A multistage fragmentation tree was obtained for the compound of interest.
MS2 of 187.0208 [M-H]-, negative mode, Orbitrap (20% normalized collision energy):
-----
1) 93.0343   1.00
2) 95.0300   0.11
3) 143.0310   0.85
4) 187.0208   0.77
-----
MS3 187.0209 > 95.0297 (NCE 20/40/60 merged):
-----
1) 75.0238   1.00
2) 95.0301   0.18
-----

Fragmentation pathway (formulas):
C8H5F2O3- -(C2HFO3)-> C6H4F-
Question: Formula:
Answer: C8H6F2O3
Question: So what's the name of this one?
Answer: 3-(Difluoromethoxy)benzoic acid
Question: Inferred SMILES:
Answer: O=C(O)c1cccc(OC(F)F)c1
